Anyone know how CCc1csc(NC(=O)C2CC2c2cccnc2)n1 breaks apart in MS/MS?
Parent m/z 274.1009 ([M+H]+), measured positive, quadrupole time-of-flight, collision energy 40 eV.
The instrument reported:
{91.055, 42} C7H7+;{114.025, 9} C4H6N2S+;{117.058, 36} C8H7N+;{118.066, 84} C8H8N+;{128.050, 8} C9H6N+;{129.049, 100} C5H9N2S+;
{146.061, 56} C9H8NO+;{155.028, 5} C6H7N2OS+
